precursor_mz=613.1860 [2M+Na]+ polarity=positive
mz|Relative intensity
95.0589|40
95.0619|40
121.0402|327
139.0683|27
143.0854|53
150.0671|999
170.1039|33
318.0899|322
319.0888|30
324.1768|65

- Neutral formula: C13H17N3O3S
- Which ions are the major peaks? 95.0619 C5H7N2+
- Give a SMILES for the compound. COc1ccc(S(=O)(=O)NC(C)c2cc[nH]n2)c(C)c1
- Which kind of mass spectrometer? Bruker timsTOF Pro 2
- Collision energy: 60 eV
- Collision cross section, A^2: 243.9
